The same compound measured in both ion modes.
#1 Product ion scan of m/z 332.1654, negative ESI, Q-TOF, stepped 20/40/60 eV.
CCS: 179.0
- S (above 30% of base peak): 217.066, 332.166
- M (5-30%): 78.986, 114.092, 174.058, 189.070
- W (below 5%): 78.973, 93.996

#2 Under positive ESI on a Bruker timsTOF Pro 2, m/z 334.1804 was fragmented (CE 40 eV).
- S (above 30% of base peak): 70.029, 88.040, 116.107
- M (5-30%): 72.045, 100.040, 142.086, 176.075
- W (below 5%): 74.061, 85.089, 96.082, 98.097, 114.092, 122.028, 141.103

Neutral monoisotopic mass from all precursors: 333.1727 from 332.1654 as [M-H]-, 333.1731 from 334.1804 as [M+H]+.
- MolecularFormula: C14H27N3O4S
- Formula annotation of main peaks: from the [M-H]- precursor, 217.066 C8H13N2O3S-; 189.070 C7H13N2O2S-; 174.058 C7H12NO2S-; 114.092 C6H12NO-; 78.986 CH3O2S-
- Structure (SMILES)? O=C(NCC1CCN(S(C)(=O)=O)CC1)N1CCOCC1CC
